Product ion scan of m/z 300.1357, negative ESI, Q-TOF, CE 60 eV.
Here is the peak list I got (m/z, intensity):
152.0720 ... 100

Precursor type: [M-H]-. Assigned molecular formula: C16H19N3O3. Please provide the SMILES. C12CCCCC1C(=O)N(CCC(=O)Nc1ccncc1)C2=O.
